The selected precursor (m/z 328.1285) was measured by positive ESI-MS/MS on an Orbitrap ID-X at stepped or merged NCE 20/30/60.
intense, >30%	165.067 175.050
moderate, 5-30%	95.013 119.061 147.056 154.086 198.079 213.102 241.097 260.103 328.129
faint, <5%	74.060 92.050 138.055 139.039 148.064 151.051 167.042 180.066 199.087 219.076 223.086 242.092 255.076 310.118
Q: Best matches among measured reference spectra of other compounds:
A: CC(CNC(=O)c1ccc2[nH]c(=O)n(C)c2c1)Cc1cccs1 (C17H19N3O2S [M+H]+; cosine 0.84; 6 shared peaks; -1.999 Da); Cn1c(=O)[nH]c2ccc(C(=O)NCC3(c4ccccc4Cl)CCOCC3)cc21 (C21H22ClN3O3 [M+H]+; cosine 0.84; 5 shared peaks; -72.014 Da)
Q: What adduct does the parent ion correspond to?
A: [M+H]+
Q: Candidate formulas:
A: C12H18ClN7O2 (+0.5 ppm), C12H17F4N3O3 (+1.9 ppm), C17H17N3O4 (-2.1 ppm), C11H22ClN3O6 (+4.6 ppm); 25 CHNOPSFCl formulas within 5 ppm
Q: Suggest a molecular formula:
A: C17H17N3O4
Q: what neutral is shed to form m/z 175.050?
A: C8H11NO2
Q: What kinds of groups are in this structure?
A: amide, benzene ring, morpholine, furan, imidazole
Q: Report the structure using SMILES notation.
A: Cn1c(=O)[nH]c2ccc(C(=O)N3CCOC(c4ccco4)C3)cc21
